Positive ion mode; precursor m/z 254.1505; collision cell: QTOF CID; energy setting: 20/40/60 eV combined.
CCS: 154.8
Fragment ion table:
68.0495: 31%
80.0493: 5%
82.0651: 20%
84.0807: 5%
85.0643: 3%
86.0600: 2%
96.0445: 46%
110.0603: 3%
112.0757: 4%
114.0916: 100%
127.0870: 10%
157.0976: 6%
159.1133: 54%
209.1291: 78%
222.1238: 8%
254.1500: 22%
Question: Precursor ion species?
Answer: [M+H]+
Question: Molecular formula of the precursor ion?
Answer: C12H20N3O3+
Question: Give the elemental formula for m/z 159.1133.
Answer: C7H15N2O2+
Question: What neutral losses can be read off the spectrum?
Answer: CH3NO (formamide (or NH3 + CO)) to 209.1291
Question: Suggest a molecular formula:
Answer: C12H19N3O3
Question: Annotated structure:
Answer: o1cc(CN2CCCC2(COC)C(N)=O)c(C)n1
